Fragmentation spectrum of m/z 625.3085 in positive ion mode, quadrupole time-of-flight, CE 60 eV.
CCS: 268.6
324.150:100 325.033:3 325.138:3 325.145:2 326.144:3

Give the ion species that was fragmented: [2M+Na]+. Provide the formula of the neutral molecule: C17H20FN3O. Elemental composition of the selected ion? C34H40F2N6NaO2+.
